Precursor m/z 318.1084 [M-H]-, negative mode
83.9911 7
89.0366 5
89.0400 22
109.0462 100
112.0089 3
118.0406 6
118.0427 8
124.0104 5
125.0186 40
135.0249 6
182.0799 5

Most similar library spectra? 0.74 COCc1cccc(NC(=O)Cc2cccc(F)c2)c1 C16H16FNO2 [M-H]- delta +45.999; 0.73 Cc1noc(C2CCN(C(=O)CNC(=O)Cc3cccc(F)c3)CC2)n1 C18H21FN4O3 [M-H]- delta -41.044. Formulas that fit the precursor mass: C16H18FN3OS (+0.7 ppm), C11H13F4N7 (-3.7 ppm), C11H24F2NO3PS (-8.1 ppm); 50 CHNOPSFCl formulas within 10 ppm. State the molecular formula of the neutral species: C16H18FN3OS. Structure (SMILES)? CCN1CCc2nc(NC(=O)Cc3cccc(F)c3)sc2C1. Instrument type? Bruker timsTOF Pro 2. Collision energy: 60 eV. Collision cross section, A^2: 182.3.
